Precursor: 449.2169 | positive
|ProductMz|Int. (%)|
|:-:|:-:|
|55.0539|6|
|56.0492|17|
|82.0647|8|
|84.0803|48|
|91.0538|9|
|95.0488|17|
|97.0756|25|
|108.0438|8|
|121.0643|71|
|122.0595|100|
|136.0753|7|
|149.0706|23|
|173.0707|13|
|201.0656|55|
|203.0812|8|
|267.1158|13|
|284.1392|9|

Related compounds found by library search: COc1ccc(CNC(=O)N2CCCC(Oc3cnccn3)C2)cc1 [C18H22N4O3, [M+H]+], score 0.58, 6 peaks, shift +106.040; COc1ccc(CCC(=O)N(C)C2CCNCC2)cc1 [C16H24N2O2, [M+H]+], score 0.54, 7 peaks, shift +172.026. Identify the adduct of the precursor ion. [M+H]+. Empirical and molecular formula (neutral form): C25H28N4O4. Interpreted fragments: 201.0656 C11H9N2O2+; 122.0595 C7H8NO+; 121.0643 C8H9O+; 97.0756 C5H9N2+; 84.0803 C5H10N+. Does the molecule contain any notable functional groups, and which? amide, methoxy, benzene ring, piperidine. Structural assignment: COc1ccc(-n2nc(N3CCCC(C(=O)NCc4cccc(OC)c4)C3)ccc2=O)cc1. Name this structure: 1-[1-(4-METHOXYPHENYL)-6-OXO-1,6-DIHYDROPYRIDAZIN-3-YL]-N-[(3-METHOXYPHENYL)METHYL]PIPERIDINE-3-CARBOXAMIDE. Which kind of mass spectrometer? Orbitrap ID-X. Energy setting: 60% (normalized).
